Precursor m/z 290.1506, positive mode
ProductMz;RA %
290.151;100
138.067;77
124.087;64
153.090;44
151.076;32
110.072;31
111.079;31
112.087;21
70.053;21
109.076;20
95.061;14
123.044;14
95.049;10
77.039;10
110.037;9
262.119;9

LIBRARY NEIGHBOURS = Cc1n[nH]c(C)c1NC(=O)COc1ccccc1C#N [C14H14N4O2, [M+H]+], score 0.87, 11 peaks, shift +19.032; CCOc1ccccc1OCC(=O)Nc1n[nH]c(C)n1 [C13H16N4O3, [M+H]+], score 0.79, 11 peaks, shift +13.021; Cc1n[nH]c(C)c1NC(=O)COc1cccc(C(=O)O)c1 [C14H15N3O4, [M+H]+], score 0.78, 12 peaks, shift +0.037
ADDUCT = [M+H]+
NEUTRAL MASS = 289.1426
FORMULA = C15H19N3O3
DIAGNOSTIC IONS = 77.039 = phenyl
GROUPS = amide, benzene ring, pyrazole
NAME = N-(3,5-dimethyl-1H-pyrazol-4-yl)-2-(2-ethoxyphenoxy)acetamide
SMILES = Cc1n[nH]c(C)c1NC(=O)COc1ccccc1OCC
INSTRUMENT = Bruker timsTOF Pro 2
COLLISION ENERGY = stepped 20/40/60 eV
CCS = 171.3
